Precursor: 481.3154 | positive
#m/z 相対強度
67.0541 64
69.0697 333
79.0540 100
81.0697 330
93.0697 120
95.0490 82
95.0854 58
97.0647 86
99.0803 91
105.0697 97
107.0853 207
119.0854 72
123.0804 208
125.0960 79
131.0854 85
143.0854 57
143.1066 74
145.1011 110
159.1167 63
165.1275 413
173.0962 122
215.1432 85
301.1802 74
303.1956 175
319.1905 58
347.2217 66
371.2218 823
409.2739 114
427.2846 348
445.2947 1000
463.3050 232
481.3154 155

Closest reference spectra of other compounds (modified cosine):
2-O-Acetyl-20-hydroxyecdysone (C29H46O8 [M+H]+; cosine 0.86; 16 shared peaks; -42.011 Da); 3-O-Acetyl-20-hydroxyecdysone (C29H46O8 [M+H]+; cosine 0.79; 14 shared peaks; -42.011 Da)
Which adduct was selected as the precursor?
[M+H]+
Monoisotopic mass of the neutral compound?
480.3087
Deduce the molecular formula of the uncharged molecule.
C27H44O7
Formula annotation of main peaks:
445.2947 C27H41O5+, 427.2846 C27H39O4+, 371.2218 C23H31O4+, 165.1275 C11H17O+, 69.0697 C5H9+
Losses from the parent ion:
H4O2 (two waters) to 445.2947
Class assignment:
Steroids and steroid derivatives / Bile acids, alcohols and derivatives
List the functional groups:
ketone, alcohol, steroid-type tetracycle
What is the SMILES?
CC(C)(O)CCC(O)C(C)(O)C1CCC2(O)C3=CC(=O)C4CC(O)C(O)CC4(C)C3CCC12C
Q: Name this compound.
20-HYDROXYECDYSONE
Which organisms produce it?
Rhaponticum carthamoides, Ajuga reptans, Rhaponticum integrifolium, Spinacia oleracea and others
Instrument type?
Orbitrap ID-X, MSn scans merged into one pseudo-MS2
Energy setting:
NCE 15/20/40/60 merged
